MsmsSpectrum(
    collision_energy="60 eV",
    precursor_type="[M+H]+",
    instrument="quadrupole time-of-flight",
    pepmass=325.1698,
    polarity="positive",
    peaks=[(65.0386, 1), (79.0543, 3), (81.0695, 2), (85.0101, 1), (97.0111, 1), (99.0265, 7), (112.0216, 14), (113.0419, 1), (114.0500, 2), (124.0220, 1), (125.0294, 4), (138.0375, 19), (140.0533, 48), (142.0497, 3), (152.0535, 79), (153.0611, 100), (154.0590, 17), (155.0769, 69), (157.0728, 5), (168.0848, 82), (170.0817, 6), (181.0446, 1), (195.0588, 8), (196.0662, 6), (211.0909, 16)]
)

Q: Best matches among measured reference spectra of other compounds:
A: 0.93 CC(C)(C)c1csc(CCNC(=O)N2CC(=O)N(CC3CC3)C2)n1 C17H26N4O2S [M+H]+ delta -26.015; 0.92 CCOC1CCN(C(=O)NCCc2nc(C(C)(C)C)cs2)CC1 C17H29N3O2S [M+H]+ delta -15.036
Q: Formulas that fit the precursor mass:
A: C15H30ClO3P (+1.3 ppm), C15H24N4O2S (+1.6 ppm), C12H25FN4O3S (-1.9 ppm), C12H28N4O2S2 (-8.8 ppm); 33 CHNOPSFCl formulas within 10 ppm
Q: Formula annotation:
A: C15H24N4O2S
Q: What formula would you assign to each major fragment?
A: 168.0848 C9H14NS+; 155.0769 C8H13NS+; 153.0611 C8H11NS+; 152.0535 C8H10NS+; 140.0533 C7H10NS+
Q: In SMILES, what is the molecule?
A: C1CC1NC(=O)CNC(=O)NCCc1nc(C(C)(C)C)cs1
